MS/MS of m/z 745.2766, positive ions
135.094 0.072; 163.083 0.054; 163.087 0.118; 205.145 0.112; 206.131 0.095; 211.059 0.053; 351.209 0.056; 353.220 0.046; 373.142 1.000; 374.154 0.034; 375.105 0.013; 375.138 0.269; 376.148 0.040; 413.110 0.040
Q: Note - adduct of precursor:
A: [2M+H]+
Q: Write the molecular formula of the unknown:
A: C19H21ClN4O2
Q: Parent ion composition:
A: C38H43Cl2N8O4+
Q: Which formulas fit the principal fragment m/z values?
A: 373.142 C19H22ClN4O2+, 205.145 C11H17N4+, 163.087 C9H11N2O+
Q: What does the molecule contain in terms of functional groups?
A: amide, lactam, benzene ring, piperazine, pyrazole, aryl chloride
Q: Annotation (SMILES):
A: O=C1NCCN(C(=O)Cc2n[nH]c3c2CCCC3)C1c1ccccc1Cl
Q: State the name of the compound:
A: 3-(2-chlorophenyl)-4-[2-(4,5,6,7-tetrahydro-1H-indazol-3-yl)acetyl]piperazin-2-one
Q: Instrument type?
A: Bruker timsTOF Pro 2
Q: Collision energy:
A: 20/40/60 eV combined
Q: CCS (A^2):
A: 264.6
